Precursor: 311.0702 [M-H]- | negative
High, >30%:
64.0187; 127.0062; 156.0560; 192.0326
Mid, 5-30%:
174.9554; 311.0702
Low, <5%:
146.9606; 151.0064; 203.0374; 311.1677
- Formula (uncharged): C16H13ClN4O
- PRECURSOR_FORMULA: C16H12ClN4O-
- Degrees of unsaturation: 12
- Annotated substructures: amide; benzene ring; pyridine; pyrazole; aryl chloride
- SMILES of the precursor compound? Cc1c(C(=O)Nc2ccccc2)cnn1-c1cccnc1Cl
- Instrument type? Orbitrap ID-X
- Energy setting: NCE 30%
